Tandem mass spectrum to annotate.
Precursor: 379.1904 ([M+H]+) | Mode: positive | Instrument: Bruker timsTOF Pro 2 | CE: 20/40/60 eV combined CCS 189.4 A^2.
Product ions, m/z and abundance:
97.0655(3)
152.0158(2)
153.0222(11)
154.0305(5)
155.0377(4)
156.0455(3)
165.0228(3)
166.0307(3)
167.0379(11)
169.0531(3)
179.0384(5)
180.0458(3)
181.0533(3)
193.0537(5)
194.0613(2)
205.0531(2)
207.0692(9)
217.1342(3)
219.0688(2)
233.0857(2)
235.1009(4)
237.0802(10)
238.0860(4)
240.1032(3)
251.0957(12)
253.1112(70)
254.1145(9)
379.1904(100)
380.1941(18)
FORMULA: C19H27ClN4O2
SMILES: CC(C)Cc1noc(CNc2cc(Cl)ccc2N2CCC(CO)CC2)n1
NAME: {1-[4-chloro-2-({[3-(2-methylpropyl)-1,2,4-oxadiazol-5-yl]methyl}amino)phenyl]piperidin-4-yl}methanol
